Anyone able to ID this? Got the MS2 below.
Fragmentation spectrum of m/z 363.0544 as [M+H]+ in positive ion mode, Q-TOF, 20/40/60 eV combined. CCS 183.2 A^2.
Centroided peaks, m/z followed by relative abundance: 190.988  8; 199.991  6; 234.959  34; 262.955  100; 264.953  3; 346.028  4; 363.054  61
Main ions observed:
346.028 C15H12ClF3NOS+; 262.955 C10H3ClF3OS+; 234.959 C9H3ClF3S+
What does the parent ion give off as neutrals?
H3N (ammonia) to 346.028
Composition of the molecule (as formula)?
C15H14ClF3N2OS
DBE:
8
Which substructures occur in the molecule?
amide, primary amine, benzene ring, pyrrolidine, thiophene, trifluoromethyl, aryl chloride
SMILES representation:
NCC1CCN(C(=O)c2sc3cc(C(F)(F)F)ccc3c2Cl)C1
